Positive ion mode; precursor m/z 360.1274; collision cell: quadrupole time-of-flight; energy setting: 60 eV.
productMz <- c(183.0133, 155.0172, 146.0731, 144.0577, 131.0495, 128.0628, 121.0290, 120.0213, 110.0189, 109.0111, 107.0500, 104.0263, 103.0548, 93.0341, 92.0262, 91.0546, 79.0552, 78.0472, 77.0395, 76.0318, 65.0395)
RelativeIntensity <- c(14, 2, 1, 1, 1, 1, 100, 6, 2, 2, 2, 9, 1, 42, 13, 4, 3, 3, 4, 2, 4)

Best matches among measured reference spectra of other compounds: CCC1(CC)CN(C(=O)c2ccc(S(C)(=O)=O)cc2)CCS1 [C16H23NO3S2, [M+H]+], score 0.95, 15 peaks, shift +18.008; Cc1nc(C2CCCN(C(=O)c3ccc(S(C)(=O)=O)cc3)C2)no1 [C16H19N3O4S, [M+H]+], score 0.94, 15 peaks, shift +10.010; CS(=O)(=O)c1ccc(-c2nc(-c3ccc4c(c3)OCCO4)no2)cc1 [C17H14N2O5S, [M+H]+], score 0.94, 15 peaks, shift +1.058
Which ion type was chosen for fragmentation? [M+H]+
MolecularFormula: C19H21NO4S
Which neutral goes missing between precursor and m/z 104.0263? C12H18NO3S
Structure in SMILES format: COc1ccc2c(c1)CCN(C(=O)c1ccc(S(C)(=O)=O)cc1)CC2
Exam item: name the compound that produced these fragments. 3-(4-methanesulfonylbenzoyl)-7-methoxy-2,3,4,5-tetrahydro-1H-3-benzazepine
